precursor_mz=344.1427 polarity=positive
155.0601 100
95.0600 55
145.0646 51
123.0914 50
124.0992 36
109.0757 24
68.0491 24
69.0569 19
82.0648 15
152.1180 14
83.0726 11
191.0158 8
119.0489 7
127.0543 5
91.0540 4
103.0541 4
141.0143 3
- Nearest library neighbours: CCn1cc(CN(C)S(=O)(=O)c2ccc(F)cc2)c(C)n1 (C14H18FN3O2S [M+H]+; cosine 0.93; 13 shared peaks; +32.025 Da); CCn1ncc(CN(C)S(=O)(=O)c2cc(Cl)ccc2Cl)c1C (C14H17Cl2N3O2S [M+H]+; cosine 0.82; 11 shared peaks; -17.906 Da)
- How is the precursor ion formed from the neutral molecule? [M+H]+
- Which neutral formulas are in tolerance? C18H21N3O2S (-0.1 ppm), C12H20F3N3O5 (-0.2 ppm), C16H15F2N7 (-0.8 ppm), C16H26NO3PS (-4.9 ppm); 30 CHNOPSFCl formulas within 5 ppm
- Suggest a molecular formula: C18H21N3O2S
- Best-matching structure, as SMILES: S(=O)(=O)(c1ccc2ccccc2c1)N(C)Cc1cn(CC)nc1C
- Instrument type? Orbitrap ID-X
- Energy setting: 60% (normalized)
